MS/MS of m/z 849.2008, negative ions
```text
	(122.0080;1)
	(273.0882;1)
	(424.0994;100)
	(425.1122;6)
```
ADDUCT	[2M-H]-
NEUTRAL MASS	425.1045
FORMULA	C21H19N3O5S
SMILES	O=C(Nc1ccc(C(=O)N2CCC(C(=O)O)CC2)cc1)c1ncoc1-c1cccs1
INSTRUMENT	Bruker timsTOF Pro 2
COLLISION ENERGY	40 eV
CCS	287.4
